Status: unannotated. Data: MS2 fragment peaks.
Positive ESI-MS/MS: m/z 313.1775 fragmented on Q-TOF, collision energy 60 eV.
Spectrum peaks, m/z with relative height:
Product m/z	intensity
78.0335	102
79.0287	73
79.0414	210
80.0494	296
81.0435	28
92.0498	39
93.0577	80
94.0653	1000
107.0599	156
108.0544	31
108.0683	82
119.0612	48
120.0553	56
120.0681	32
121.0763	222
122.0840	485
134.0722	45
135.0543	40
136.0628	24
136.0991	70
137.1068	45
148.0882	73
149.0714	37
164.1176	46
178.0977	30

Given [M+H]+, one obtains M = 313.1775 - 1.0073 = 312.1702 Da.
Candidates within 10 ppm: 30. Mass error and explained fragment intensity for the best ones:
C16H20N6O +1.2 ppm, 100%
C13H21FN6O2 -2.5 ppm, 100%
C14H25N4O2P -4.1 ppm, 100%
C15H25ClN4O -4.7 ppm, 100%
Candidate C16H20N6O preferred (+1.2 ppm, RDBE 10); candidates such as C13H21FN6O2 achieve the same coverage only with more heteroatom kinds.
Main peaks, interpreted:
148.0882 C8H10N3+, loss of C8H11N3O
122.0840 C7H10N2+, loss of C9H11N4O
121.0763 C7H9N2+, loss of C9H12N4O
108.0683 C6H8N2+, loss of C10H13N4O
107.0599 C6H7N2+, loss of C10H14N4O
80.0494 C5H6N+, loss of C11H15N5O
79.0414 C5H5N+, loss of C11H16N5O
79.0287 C4H3N2+, loss of C12H18N4O
78.0335 C5H4N+, loss of C11H17N5O
The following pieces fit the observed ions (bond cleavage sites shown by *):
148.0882 *CCN(CC*)c1cnccn1
122.0840 *c1ccnc(N(C)C)c1
121.0763 *c1ccnc(N(C)C)c1
80.0494 *c1ccnc(*)c1
What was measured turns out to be CN(C)c1cc(C(=O)N2CCN(c3cnccn3)CC2)ccn1, i.e. C16H20N6O.
